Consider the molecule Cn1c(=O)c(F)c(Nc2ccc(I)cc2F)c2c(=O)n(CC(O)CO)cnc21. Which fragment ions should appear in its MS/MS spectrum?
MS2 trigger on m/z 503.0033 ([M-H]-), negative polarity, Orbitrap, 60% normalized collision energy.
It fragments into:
strong (>30%): 126.9045
medium (5-30%): 408.9588 239.0491
weak (<5%): 350.9290 365.9532
